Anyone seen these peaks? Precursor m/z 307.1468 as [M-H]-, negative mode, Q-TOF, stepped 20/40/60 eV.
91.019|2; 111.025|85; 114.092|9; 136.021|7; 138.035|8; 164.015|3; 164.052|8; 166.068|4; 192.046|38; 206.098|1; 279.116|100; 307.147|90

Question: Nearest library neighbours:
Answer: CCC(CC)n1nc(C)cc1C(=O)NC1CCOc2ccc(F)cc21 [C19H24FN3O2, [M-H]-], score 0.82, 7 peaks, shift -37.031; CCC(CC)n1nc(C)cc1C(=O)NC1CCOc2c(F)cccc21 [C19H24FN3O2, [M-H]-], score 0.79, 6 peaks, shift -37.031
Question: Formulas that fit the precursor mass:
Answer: C16H21FN2O3 (+1.5 ppm), C16H24ClF3 (+7.2 ppm), C13H25FN2O3S (-9.5 ppm); 26 CHNOPSFCl formulas within 10 ppm
Question: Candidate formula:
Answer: C16H21FN2O3
Question: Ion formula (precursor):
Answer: C16H20FN2O3-
Question: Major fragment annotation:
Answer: 279.116 C14H16FN2O3-, 192.046 C10H7FNO2-, 111.025 C6H4FO-
Question: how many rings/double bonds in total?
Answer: 7
Question: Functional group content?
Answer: urea; benzene ring; morpholine; aryl fluoride
Question: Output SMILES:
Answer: CC1CN(C(=O)NC2CCOc3ccc(F)cc32)C(C)CO1
